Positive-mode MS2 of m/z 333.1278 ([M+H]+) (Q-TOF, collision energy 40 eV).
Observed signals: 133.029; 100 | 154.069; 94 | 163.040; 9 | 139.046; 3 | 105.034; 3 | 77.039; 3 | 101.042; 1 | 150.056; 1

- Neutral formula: C17H20N2O3S
- In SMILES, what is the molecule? CCc1nc(CCNC(=O)c2ccc3c(c2)COCO3)sc1C
